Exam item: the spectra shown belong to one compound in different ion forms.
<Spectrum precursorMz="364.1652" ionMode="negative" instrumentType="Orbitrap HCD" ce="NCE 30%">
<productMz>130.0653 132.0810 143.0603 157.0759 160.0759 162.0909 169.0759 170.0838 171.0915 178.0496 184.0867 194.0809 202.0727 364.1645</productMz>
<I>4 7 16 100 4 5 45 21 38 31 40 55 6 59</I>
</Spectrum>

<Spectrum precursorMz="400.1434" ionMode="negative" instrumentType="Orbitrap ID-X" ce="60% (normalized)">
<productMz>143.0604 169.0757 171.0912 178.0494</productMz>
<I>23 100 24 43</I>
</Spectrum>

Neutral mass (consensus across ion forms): 365.1725 from 364.1652 as [M-H]-, 365.1740 from 400.1434 as [M+Cl]-
1. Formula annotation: C21H23N3O3
2. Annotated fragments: from the [M-H]- precursor, 194.0809 C10H12NO3-, 184.0867 C11H10N3-, 171.0915 C11H11N2-, 169.0759 C11H9N2-, 157.0759 C10H9N2-
3. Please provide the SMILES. COC(=O)c1cc(CNC(C)c2ncc(-c3ccccc3)[nH]2)ccc1OC
